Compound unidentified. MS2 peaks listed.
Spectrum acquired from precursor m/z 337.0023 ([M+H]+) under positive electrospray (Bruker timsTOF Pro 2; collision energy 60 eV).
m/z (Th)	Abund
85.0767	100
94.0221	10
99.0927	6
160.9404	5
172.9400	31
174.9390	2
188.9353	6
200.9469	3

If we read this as [M+H]+, the neutral should be 337.0023 - 1.0073 = 335.9950 Da.
Elemental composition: C11H14BrFN2O2S, +2.0 ppm, RDBE 5.
Assigned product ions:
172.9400 C6H3BrF+, loss of C5H12N2O2S
99.0927 C5H11N2+, loss of C6H4BrFO2S
94.0221 C6H3F+, loss of C5H12BrN2O2S
85.0767 C4H9N2+, loss of C7H6BrFO2S
Proposed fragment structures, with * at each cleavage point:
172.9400 *c1ccc(F)cc1Br
99.0927 *N1CCNCC1C
94.0221 *c1ccc(F)cc1*
85.0767 *C1CNCCN1*
Record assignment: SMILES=CC1CNCCN1S(=O)(=O)c1ccc(F)cc1Br; formula=C11H14BrFN2O2S
